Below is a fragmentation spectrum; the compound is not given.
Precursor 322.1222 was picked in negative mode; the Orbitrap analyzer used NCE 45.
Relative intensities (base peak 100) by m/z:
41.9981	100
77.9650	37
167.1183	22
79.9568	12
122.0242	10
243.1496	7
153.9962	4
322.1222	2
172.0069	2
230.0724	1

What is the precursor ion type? [M-H]-. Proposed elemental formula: C15H21N3O3S. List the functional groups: amide, secondary amine, sulfonamide, pyridine, piperidine. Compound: rac-(1R,2S)-2-(piperidin-4-yl)-N-[(pyridin-2-yl)methanesulfonyl]cyclopropane-1-carboxamide. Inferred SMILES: O=C(NS(=O)(=O)Cc1ccccn1)C1CC1C1CCNCC1.
